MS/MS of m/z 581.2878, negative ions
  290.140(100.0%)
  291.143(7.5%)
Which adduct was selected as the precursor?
[2M-H]-
Chemical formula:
C16H21NO4
MS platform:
Bruker timsTOF Pro 2
Collision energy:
20 eV
Collision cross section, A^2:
238.3
